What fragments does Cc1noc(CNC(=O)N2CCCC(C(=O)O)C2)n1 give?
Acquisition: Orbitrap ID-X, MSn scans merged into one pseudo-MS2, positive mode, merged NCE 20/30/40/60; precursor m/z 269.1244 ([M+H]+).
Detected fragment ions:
128.0705 999 C6H10NO2+
84.0806 900 C5H10N+
174.0761 606
56.0494 485 C3H6N+
114.0661 258 C4H8N3O+
130.0861 230 C6H12NO2+
156.0654 156 C7H10NO3+
112.0755 122 C6H10NO+
269.1248 88 C11H17N4O4+
67.0540 83 C5H7+
55.0542 82 C4H7+
251.1139 65 C11H15N4O3+
85.0395 61 C3H5N2O+
140.0454 47 C5H6N3O2+
42.0338 44 C2H4N+
56.0129 25 C2H2NO+
83.0237 25 C3H3N2O+
82.0649 25 C5H8N+
